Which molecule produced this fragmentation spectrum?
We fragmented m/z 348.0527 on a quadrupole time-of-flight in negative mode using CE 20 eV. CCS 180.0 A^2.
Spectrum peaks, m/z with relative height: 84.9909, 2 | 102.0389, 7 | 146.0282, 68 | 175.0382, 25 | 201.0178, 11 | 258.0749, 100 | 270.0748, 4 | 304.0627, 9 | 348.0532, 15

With [M-H]- as the ion type, we get M = 348.0527 + 1.0073 = 349.0600.
100 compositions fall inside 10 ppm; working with C14H14F3NO4S (+1.2 ppm; RDBE 7).
Major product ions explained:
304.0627 C13H13F3NO2S-, loss of carbon dioxide (CO2)
270.0748 C13H11F3NO2-, loss of CH2O2S
258.0749 C12H11F3NO2-, loss of C2H2O2S
175.0382 C8H6F3O-, loss of C6H7NO3S
146.0282 C5H8NO2S-, loss of C9H5F3O2
102.0389 C4H8NS-, loss of C10H5F3O4
It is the C14H14F3NO4S compound drawn as O=C(Cc1ccc(OC(F)(F)F)cc1)NC1(C(=O)O)CCSC1.
Can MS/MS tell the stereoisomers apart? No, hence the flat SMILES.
